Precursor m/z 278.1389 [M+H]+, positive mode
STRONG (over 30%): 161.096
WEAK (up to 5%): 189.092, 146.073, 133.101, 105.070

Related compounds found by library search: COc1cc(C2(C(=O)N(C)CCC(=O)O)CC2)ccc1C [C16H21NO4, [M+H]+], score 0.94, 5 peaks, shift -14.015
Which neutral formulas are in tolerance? C15H19NO4 (+0.8 ppm), C12H20FNO5 (-3.3 ppm), C10H19F4NO3 (+5.5 ppm), C13H24FNS2 (-6.5 ppm); 15 CHNOPSFCl formulas within 10 ppm
Which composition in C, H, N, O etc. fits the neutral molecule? C15H19NO4
Fragmentation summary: 189.092 C12H13O2+; 161.096 C11H13O+; 105.070 C8H9+
Structure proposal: COC(=O)CNC(=O)C1(c2ccc(C)c(OC)c2)CC1
Instrument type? Bruker timsTOF Pro 2
Energy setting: 20 eV
Collision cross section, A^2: 167.1
